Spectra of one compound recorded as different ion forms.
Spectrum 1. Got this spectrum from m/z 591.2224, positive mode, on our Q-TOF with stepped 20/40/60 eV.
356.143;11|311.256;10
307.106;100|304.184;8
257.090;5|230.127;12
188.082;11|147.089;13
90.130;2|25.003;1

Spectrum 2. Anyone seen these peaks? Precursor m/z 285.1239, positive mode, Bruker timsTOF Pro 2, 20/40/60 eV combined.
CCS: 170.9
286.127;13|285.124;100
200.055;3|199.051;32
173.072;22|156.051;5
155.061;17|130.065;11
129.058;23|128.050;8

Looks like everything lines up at 284.1166 from 591.2224 as [2M+Na]+, 284.1166 from 285.1239 as [M+H]+ neutral.
formula	C16H16N2O3
fragments	from the [M+H]+ precursor, 173.072 C10H9N2O+, 155.061 C10H7N2+, 130.065 C9H8N+, 129.058 C9H7N+, 128.050 C9H6N+
smiles	O=C(NC1CCCC1C(=O)O)c1ccc2ncccc2c1
name	2-(quinoline-6-amido)cyclopentane-1-carboxylic acid
